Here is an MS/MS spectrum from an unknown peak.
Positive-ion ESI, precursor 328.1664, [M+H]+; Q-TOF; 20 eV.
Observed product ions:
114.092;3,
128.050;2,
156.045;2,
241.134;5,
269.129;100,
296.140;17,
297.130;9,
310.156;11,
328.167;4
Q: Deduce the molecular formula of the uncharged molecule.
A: C18H21N3O3
Q: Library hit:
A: 2-(methoxymethyl)-N-methyl-1-(quinoline-2-carbonyl)pyrrolidine-2-carboxamide
Q: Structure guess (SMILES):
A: CNC(=O)C1(COC)CCCN1C(=O)c1ccc2ccccc2n1
